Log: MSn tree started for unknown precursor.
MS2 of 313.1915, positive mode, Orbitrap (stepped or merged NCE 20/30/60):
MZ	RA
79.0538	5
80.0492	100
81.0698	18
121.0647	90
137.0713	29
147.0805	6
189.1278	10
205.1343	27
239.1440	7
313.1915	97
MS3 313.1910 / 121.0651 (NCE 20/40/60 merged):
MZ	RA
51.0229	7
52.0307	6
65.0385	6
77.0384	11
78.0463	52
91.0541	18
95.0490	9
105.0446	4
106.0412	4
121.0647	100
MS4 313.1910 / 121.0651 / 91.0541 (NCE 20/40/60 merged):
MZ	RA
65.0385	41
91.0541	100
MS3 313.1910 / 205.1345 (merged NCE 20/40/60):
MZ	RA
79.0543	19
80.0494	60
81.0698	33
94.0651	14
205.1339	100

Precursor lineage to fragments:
C19H25N2O2+, minus C11H16N2O gives C8H9O+, minus CH2O gives C7H7+
C19H25N2O2+, minus C7H8O gives C12H17N2O+
adduct: [M+H]+
formula: C19H24N2O2
smiles: C1CCC(c2ccc(OC)cc2)CN(C(=O)Cn2cccc2)C1
